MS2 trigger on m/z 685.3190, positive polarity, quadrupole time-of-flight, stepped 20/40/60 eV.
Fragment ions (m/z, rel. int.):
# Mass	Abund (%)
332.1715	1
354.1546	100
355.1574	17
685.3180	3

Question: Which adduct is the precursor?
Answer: [2M+Na]+
Question: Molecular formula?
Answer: C16H21N5O3
Question: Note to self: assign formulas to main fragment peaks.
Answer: 354.1546 C16H21N5NaO3+
